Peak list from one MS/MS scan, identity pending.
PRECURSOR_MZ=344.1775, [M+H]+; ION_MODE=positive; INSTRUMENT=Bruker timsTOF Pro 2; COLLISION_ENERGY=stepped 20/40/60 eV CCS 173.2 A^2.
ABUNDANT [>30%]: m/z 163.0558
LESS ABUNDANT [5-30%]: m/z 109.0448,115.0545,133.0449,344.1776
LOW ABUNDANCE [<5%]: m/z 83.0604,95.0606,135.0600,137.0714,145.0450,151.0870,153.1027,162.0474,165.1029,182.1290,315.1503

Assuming [M+H]+, subtracting the adduct gives 344.1775 - 1.0073 = 343.1702 Da for the neutral.
44 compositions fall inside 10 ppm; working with C19H22FN3O2 (+1.8 ppm; RDBE 10).
What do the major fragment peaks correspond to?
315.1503 C18H20FN2O2+, loss of CH3N
163.0558 C10H8FO+, loss of C9H15N3O
151.0870 C8H11N2O+, loss of C11H12FNO
137.0714 C7H9N2O+, loss of C12H14FNO
135.0600 C9H8F+, loss of C10H15N3O2
133.0449 C9H6F+, loss of C10H17N3O2
115.0545 C9H7+, loss of C10H16FN3O2
109.0448 C7H6F+, loss of C12H17N3O2; fluorobenzyl
These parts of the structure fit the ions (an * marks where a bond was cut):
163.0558 *Cc1oc2ccc(F)cc2c1C
151.0870 *C1CCOC1c1ccnn1C
Annotated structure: [(5-fluoro-3-methyl-1-benzofuran-2-yl)methyl]({[(2R,3S)-2-(1-methyl-1H-pyrazol-5-yl)oxolan-3-yl]methyl})amine (C19H22FN3O2), Cc1c(CNCC2CCOC2c2ccnn2C)oc2ccc(F)cc12
